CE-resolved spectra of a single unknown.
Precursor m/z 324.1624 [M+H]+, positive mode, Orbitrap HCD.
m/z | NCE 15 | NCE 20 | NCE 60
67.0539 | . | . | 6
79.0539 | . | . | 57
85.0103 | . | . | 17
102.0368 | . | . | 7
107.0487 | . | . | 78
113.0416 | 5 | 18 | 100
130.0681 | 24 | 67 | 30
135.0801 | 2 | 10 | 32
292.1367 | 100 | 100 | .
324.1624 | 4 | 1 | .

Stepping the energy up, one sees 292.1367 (C16H22NO2S+) lose its lead to 113.0416 (C6H9S+).
1. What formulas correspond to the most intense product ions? 292.1367 C16H22NO2S+; 135.0801 C9H11O+; 130.0681 C6H12NS+; 113.0416 C6H9S+; 107.0487 C7H7O+; 85.0103 C4H5S+; 79.0539 C6H7+
2. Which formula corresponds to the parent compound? C17H25NO3S
3. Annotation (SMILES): CCOc1ccc(CC(=O)NCC2(OC)CCSCC2)cc1
